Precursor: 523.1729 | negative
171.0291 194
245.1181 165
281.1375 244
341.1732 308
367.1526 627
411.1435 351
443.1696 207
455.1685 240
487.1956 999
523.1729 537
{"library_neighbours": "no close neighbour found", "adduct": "[M+Cl]-", "neutral_mass": "488.2046", "formula": "C26H32O9", "fragments": "487.1956 C26H31O9-; 455.1685 C25H27O8-; 443.1696 C24H27O8-; 281.1375 C15H21O5-; 171.0291 C7H7O5-", "smiles": "C=C1CC2C3(C)C(=C(O)C(=O)C2(C)C2(C(=O)OC)C(=O)C(C)OC(=O)C12C)C(C)(C)C(=O)CC3O", "instrument": "Orbitrap ID-X", "collision_energy": "merged NCE 20/30/60"}
